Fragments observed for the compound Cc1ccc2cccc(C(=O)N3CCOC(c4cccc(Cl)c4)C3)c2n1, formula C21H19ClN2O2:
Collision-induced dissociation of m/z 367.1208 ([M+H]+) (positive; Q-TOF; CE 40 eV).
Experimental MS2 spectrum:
170.0607	100
142.0656	13
115.0548	5
